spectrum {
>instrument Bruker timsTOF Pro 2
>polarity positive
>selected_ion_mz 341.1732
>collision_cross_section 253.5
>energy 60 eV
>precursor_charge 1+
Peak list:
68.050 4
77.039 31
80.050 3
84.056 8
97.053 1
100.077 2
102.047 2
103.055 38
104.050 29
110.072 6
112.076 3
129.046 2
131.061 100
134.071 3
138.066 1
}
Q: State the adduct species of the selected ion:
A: [M+H]+
Q: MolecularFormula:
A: C17H20N6O2
Q: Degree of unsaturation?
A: 11
Q: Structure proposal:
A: n1(CC(=O)N2CC(OC)CC2c2nncn2C)ncc2ccccc21
